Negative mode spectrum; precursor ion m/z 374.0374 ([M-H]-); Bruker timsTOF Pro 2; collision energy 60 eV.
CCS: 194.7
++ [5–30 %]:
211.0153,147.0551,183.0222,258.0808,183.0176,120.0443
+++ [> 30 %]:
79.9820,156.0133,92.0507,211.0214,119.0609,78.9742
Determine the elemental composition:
C17H14ClN3O3S
What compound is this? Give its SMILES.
NS(=O)(=O)c1cccc(CNC(=O)c2cc(Cl)c3ccccc3n2)c1
